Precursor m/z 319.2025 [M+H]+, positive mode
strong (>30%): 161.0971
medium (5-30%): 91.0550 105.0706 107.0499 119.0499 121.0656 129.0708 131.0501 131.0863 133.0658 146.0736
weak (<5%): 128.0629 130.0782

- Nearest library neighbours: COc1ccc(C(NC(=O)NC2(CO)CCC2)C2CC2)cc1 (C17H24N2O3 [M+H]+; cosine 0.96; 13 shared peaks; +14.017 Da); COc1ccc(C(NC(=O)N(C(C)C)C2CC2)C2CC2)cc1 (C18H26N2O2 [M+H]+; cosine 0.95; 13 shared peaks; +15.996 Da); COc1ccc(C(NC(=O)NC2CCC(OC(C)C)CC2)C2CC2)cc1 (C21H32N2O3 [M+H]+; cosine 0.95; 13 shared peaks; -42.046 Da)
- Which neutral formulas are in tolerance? C18H26N2O3 (+2.8 ppm), C17H31ClO3 (-3.0 ppm), C18H26F4 (-5.8 ppm), C13H26F4N2O2 (+6.9 ppm); 18 CHNOPSFCl formulas within 10 ppm
- So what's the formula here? C18H26N2O3
- Precursor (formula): C18H27N2O3+
- Give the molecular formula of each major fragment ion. 161.0971 C11H13O+; 146.0736 C10H10O+; 121.0656 C8H9O+; 119.0499 C8H7O+; 91.0550 C7H7+
- Which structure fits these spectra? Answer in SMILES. COc1ccc(C(NC(=O)NCC2CCCOC2)C2CC2)cc1
- Instrument: Bruker timsTOF Pro 2
- Collision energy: 40 eV
- CCS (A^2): 178.9
